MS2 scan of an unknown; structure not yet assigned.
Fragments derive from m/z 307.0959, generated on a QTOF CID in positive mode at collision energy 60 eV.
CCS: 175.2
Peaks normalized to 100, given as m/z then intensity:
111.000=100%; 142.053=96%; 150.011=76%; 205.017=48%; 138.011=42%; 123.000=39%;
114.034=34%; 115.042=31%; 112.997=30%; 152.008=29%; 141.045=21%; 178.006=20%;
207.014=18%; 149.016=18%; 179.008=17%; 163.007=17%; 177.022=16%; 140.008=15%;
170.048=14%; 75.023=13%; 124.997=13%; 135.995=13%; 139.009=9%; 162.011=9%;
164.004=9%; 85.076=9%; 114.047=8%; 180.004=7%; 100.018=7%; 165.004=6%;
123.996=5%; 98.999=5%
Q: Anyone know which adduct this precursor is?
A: [M+H]+
Q: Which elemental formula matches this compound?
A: C14H15ClN4O2
Q: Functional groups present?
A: amide; benzene ring; pyrazole; aryl chloride
Q: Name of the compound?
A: N-(2-{[1-(4-chlorophenyl)-1H-pyrazol-4-yl]formamido}ethyl)acetamide
Q: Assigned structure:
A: CC(=O)NCCNC(=O)c1cnn(-c2ccc(Cl)cc2)c1
